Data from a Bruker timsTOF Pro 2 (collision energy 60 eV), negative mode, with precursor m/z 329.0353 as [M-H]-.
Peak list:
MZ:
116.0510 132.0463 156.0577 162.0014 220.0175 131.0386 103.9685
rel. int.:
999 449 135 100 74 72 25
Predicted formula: C14H10N4O4S. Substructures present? aniline nitrogen; nitrile; sulfonamide; benzene ring; furan. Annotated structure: Cc1cc(C#N)ccc1S(=O)(=O)Nc1nnc(-c2ccco2)o1.
